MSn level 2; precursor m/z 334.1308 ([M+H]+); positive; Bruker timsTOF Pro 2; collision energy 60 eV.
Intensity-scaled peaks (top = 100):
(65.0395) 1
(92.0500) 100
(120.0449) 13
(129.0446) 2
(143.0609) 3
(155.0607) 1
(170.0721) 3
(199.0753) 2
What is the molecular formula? C18H15N5O2
Inferred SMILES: [nH]1cc(C)n(-c2cccc(-c3noc(-c4ccc(C)nc4)n3)c2)c1=O
